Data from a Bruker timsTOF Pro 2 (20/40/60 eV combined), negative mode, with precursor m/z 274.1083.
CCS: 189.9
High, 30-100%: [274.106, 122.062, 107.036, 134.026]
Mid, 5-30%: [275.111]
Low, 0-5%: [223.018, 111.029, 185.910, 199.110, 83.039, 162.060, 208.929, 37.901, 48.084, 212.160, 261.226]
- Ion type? [M-H]-
- What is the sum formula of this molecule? C15H17NO4
- Note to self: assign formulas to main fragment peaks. 134.026 C7H4NO2-, 122.062 C7H8NO-
- What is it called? 2-methoxy-4-{spiro[2.3]hexane-5-amido}benzoic acid
- SMILES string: COc1cc(NC(=O)C2CC3(CC3)C2)ccc1C(=O)O
